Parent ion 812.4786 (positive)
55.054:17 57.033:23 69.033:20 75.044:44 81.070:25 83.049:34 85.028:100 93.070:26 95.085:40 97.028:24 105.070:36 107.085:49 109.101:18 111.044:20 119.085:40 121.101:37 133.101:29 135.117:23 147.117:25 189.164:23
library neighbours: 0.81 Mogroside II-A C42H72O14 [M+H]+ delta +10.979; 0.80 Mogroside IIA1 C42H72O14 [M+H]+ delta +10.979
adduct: [M+NH4]+
formula: C42H66O14
np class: Terpenoids / Triterpenoids / Ursane and Taraxastane triterpenoids
smiles: CC1CCC2(C(=O)O)CCC3(C(=O)O)C(=CCC4C5(C)CCC(OC6OC(C)C(O)C(OC7OC(CO)C(O)C(O)C7O)C6O)C(C)(C)C5CCC43C)C2C1C
name: Quinovic acid glycoside 2
instrument: Orbitrap ID-X
collision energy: NCE 60%
